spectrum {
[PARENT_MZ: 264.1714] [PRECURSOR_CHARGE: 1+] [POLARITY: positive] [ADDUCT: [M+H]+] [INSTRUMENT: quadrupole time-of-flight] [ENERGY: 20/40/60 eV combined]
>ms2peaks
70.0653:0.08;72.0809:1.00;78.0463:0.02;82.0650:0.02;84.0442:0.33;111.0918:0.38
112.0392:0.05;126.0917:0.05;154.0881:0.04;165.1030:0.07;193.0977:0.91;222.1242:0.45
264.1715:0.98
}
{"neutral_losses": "C3H6 (propene) to 222.1242", "formula": "C14H21N3O2", "smiles": "CC(C)N1CC(C(=O)N(CCC#N)C2CC2)CC1=O"}
